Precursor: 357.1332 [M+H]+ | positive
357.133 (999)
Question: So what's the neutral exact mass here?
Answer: 356.1260
Question: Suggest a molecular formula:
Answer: C20H20O6
Question: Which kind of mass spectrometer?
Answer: Orbitrap ID-X
Question: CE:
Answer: 20% (normalized)
